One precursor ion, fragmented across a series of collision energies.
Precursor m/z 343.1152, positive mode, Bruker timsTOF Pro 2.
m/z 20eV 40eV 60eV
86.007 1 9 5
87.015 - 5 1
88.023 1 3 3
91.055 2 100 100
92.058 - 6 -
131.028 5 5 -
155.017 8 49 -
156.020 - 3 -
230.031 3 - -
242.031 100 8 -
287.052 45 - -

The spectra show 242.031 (C10H12NO2S2+) as the strongest signal at low energy, with 91.055 (C7H7+) taking its place at high energy.
{"adduct": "[M+H]+", "fragments": "287.052 C11H15N2O3S2+, 242.031 C10H12NO2S2+, 155.017 C7H7O2S+, 91.055 C7H7+", "formula": "C15H22N2O3S2", "smiles": "Cc1cccc(S(=O)(=O)N2CSCC2C(=O)NC(C)(C)C)c1"}
